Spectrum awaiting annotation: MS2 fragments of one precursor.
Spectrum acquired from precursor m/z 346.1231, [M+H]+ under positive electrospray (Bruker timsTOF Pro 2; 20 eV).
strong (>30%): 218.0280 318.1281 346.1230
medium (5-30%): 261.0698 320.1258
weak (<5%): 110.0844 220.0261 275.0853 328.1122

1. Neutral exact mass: 345.1147
2. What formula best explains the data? C17H19N3O3S
3. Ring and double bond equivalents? 10
4. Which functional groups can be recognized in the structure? carboxylic acid; lactam; tertiary amine; benzene ring; piperazine; thiazole
5. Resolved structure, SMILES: CC1(C)C(=O)NCCN1Cc1csc(-c2cccc(C(=O)O)c2)n1
